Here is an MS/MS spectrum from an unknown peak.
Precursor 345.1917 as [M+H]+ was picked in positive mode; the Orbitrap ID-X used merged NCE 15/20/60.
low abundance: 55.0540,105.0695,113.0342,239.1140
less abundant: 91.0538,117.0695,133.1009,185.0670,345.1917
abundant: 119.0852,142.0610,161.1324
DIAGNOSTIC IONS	91.0538 = benzyl/tropylium
FORMULA	C18H24N4O3
GROUPS	imide, urea, benzene ring
SMILES	CCc1ccc(C(NC(=O)N2CC3(C2)NC(=O)NC3=O)C(C)C)cc1
